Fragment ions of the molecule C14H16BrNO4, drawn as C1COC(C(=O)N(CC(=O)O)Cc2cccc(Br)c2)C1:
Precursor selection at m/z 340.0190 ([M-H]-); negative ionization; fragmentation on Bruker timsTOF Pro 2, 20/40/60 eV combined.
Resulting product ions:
above 30% of base peak	78.9197, 168.9656, 340.0191
5-30%	278.0194, 296.0294
